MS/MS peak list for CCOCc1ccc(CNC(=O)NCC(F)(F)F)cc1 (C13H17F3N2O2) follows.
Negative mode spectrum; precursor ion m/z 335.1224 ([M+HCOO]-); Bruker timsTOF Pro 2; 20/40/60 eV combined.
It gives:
strong (>30%): 289.1165
medium (5-30%): 78.0160 162.0924 190.0865 269.1125
weak (<5%): 116.0503 269.1066 335.1193
Ion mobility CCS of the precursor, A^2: 180.6
